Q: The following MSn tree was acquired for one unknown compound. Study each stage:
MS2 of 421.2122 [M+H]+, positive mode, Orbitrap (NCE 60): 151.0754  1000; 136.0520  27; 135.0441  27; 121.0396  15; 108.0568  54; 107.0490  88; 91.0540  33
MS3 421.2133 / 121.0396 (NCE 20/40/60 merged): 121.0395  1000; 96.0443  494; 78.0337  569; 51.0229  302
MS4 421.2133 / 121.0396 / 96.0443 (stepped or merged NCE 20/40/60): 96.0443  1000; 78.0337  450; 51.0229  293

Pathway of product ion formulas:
C25H29N2O4+, minus C19H24O3 gives C6H5N2O+
{"formula": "C25H28N2O4", "smiles": "COc1ccc(CN(C(=O)c2ccc(OCC(C)C)cc2)c2ccccn2)cc1OC"}
